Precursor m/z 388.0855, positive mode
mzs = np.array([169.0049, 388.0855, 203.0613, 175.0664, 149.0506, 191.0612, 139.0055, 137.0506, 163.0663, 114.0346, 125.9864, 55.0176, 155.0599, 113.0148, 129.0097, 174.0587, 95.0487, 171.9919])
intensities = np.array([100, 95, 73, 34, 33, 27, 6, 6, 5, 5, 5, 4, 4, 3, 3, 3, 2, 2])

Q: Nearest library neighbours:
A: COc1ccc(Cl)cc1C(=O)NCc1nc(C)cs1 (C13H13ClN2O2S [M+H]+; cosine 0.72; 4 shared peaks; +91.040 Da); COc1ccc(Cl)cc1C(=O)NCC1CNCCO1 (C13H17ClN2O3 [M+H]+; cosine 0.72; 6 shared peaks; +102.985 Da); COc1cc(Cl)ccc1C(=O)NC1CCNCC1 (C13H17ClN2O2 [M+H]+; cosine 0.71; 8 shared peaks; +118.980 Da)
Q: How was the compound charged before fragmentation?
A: [M+H]+
Q: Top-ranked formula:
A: C19H15ClFN3O3
Q: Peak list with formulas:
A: 203.0613 C11H8FN2O+, 175.0664 C10H8FN2+, 169.0049 C8H6ClO2+
Q: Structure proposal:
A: COc1ccc(Cl)cc1C(=O)N1CCc2nc3ccc(F)cn3c(=O)c2C1
Q: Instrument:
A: Orbitrap ID-X
Q: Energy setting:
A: stepped or merged NCE 20/30/60
